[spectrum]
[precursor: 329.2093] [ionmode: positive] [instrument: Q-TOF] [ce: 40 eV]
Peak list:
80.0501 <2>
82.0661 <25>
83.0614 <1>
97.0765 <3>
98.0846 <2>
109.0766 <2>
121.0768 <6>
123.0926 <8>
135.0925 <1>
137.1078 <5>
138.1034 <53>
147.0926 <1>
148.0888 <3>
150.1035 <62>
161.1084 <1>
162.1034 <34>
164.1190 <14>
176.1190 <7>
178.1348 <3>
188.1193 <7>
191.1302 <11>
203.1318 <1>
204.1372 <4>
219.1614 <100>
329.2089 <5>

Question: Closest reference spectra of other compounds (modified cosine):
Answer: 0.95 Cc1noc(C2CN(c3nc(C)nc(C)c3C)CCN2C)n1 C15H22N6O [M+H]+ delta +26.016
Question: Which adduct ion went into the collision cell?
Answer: [M+H]+
Question: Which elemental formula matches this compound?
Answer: C17H24N6O
Question: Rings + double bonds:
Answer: 9
Question: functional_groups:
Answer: tertiary amine; piperazine; pyrimidine
Question: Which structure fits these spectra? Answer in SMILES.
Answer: Cc1nc(C)c(C)c(N2CCN(C)C(c3nc(C4CC4)no3)C2)n1
Question: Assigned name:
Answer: 4-[3-(3-cyclopropyl-1,2,4-oxadiazol-5-yl)-4-methylpiperazin-1-yl]-2,5,6-trimethylpyrimidine
